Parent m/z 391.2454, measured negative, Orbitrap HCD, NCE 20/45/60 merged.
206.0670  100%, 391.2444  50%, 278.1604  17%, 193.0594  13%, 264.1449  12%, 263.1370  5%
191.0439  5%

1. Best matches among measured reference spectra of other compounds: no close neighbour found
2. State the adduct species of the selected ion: [M-H]-
3. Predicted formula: C19H32N6O3
4. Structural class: Imidazopyrimidines / Purines and purine derivatives
5. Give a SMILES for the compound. C(=O)(Cn1c(NCCC(C)C)nc2c1c(=O)n(C)c(=O)n2C)NCCC(C)C
